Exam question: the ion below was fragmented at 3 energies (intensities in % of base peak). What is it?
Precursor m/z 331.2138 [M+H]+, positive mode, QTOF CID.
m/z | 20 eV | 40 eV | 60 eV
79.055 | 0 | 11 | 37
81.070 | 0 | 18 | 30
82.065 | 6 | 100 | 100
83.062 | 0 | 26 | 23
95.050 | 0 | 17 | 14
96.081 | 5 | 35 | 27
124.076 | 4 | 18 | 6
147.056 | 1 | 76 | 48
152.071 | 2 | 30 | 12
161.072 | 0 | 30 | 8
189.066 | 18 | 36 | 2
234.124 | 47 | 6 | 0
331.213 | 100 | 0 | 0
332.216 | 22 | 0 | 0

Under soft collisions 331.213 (C18H27N4O2+) leads; under hard collisions 82.065 (C5H8N+) leads.
- Fragment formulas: 234.124 C12H16N3O2+; 189.066 C10H9N2O2+; 161.072 C9H9N2O+; 152.071 C8H10NO2+; 147.056 C8H7N2O+; 124.076 C7H10NO+; 96.081 C6H10N+; 95.050 C6H7O+
- Give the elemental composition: C18H26N4O2
- Report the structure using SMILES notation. CCN1C(=O)CCC(C(=O)N2CC=C(C)CC2)C1c1ccnn1C
- What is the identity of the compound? (5S,6S)-1-ethyl-5-(4-methyl-1,2,3,6-tetrahydropyridine-1-carbonyl)-6-(1-methyl-1H-pyrazol-5-yl)piperidin-2-one
